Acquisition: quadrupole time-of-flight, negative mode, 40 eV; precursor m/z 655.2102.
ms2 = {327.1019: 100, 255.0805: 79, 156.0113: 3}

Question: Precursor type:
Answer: [2M-H]-
Question: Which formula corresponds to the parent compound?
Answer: C14H20N2O5S
Question: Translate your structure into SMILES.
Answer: CC(C)CN(CCC(=O)O)C(=O)c1ccc(S(N)(=O)=O)cc1
Question: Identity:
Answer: 3-[N-(2-methylpropyl)-1-(4-sulfamoylphenyl)formamido]propanoic acid
